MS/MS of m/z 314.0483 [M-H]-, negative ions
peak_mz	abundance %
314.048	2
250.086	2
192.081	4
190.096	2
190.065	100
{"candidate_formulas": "C9H7F6N5O (+0.3 ppm), C9H8ClF2N9 (-1.1 ppm), C16H13NO4S (-3.0 ppm); 30 CHNOPSFCl formulas within 5 ppm", "formula": "C16H13NO4S", "rdbe": "11", "groups": "ester, methoxy, sulfonamide, benzene ring", "smiles": "COC(=O)C1=C(c2ccccc2)c2ccccc2S(=O)(=O)N1", "instrument": "Orbitrap ID-X", "collision_energy": "NCE 60"}
